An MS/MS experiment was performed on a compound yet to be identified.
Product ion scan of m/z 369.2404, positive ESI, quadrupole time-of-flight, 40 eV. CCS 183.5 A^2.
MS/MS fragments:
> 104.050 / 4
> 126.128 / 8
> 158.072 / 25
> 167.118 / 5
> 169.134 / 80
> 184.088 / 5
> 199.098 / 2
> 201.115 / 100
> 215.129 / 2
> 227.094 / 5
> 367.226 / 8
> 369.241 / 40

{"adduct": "[M+H]+", "formula": "C20H28N6O", "smiles": "CN1CCC(CCNC(=O)N2CCn3c(nnc3-c3ccccc3)C2)CC1"}
